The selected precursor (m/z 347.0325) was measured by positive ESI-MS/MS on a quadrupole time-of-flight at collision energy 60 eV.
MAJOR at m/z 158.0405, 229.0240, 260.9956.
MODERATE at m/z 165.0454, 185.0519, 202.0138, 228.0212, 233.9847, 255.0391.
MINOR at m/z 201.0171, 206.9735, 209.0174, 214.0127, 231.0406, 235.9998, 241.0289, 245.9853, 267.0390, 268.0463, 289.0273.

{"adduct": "[M+H]+", "neutral_mass": "346.0246", "fragments": "260.9956 C12H6FN2S2+; 229.0240 C12H6FN2S+; 214.0127 C12H5FNS+", "formula": "C16H11FN2O2S2", "rdbe": "12", "groups": "lactone, thioether, benzene ring, thiophene, pyrimidine, aryl fluoride", "smiles": "C1(=O)OCCC1Sc1ncnc2scc(-c3ccc(F)cc3)c12"}
